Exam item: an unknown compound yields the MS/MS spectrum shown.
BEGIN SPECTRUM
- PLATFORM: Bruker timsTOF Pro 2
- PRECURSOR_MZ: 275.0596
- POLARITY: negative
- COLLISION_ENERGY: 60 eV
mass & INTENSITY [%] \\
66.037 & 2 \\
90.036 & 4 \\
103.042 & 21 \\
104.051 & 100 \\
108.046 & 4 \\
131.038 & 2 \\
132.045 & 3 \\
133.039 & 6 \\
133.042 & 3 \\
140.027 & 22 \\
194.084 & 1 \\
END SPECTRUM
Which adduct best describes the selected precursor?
[M-H]-
Which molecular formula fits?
C14H13ClN2O2
Which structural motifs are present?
amide; benzene ring; pyridine; aryl chloride
Proposed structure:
Cc1ccc(C(=O)Nc2cccc(C)c2Cl)c(=O)[nH]1
Proper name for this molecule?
N-(2-chloro-3-methylphenyl)-6-methyl-2-oxo-1,2-dihydropyridine-3-carboxamide
